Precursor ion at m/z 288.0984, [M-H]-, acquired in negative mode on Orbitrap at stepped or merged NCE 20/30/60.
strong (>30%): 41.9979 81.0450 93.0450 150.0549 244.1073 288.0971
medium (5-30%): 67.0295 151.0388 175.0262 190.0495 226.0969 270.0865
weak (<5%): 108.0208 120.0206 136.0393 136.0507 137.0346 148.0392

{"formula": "C14H15N3O4", "smiles": "COc1ccc(C(=O)NC(Cc2cnc[nH]2)C(=O)O)cc1"}
